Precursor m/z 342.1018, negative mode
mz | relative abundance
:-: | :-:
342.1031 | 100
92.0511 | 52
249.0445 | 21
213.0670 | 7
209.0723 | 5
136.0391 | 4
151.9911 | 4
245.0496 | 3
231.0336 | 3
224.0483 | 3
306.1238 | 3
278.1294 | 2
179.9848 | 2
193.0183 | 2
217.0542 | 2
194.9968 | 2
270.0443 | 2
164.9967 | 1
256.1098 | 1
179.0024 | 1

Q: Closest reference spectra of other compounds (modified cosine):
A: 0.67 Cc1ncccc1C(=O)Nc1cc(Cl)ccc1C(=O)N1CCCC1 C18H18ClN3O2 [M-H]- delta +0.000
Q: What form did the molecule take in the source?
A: [M-H]-
Q: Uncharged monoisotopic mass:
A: 343.1088
Q: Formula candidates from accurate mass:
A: C18H18ClN3O2 (+0.9 ppm), C10H16F3N5O5 (-3.7 ppm), C15H18FNO7 (+6.8 ppm); 66 CHNOPSFCl formulas within 10 ppm
Q: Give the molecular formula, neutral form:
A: C18H18ClN3O2
Q: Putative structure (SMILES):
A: Cc1cc(C(=O)Nc2cc(Cl)ccc2C(=O)N2CCCC2)ccn1
Q: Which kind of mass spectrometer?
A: Bruker timsTOF Pro 2
Q: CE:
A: 40 eV
Q: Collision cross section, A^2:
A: 181.2
